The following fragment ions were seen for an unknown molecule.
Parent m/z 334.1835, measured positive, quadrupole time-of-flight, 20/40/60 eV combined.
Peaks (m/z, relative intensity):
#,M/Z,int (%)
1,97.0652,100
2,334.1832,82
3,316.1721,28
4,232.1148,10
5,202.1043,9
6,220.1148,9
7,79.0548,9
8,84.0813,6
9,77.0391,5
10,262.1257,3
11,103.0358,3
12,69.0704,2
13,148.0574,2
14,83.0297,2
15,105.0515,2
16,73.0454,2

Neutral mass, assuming [M+H]+: 334.1835 - 1.0073 = 333.1762 Da.
Mass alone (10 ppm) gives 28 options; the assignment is C16H25F2NO4, error +3.2 ppm, RDBE 4.
Fragments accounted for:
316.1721 C16H24F2NO3+, loss of water (H2O)
232.1148 C11H16F2NO2+, loss of C5H10O2
220.1148 C10H16F2NO2+, loss of C6H10O2
202.1043 C10H14F2NO+, loss of C6H12O3
97.0652 C6H9O+, loss of C10H17F2NO3
84.0813 C5H10N+, loss of C11H16F2O4
77.0391 C6H5+, loss of C10H21F2NO4
Answer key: 1-{2,2-dimethyl-1,8-dioxa-4-azaspiro[5.5]undecan-4-yl}-2,2-difluoro-2-(1-hydroxycyclobutyl)ethan-1-one (C16H25F2NO4); SMILES CC1(C)CN(C(=O)C(F)(F)C2(O)CCC2)CC2(CCCOC2)O1
